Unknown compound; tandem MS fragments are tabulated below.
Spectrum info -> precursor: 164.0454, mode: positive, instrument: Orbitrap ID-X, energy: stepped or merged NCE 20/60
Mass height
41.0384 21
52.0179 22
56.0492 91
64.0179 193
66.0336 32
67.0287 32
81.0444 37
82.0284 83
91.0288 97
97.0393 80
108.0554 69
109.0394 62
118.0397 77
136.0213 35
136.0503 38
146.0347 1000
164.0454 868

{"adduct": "[M+H]+", "formula": "C7H5N3O2", "smiles": "O=C(O)c1cnn2cccnc12"}
